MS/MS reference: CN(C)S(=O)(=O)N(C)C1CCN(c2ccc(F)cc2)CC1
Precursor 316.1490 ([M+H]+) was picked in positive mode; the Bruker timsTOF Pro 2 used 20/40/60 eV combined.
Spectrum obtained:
below 5%: 95.0294,176.0874,136.0557,163.0793 | 5-30%: 122.0404,124.0560,150.0717,316.1492,271.0914 | above 30% of base peak: 178.1031
Collision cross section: 166.0
